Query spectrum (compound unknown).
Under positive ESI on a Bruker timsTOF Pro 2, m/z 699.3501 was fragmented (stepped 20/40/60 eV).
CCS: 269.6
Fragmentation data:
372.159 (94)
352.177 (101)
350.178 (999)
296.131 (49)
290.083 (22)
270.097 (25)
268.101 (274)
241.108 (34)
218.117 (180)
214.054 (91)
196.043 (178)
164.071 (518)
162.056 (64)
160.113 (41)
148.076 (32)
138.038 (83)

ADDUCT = [2M+H]+
FORMULA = C19H27NO3S
SMILES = O=C(COCC1CC1)Nc1cccc(CS(=O)C2CCCCC2)c1
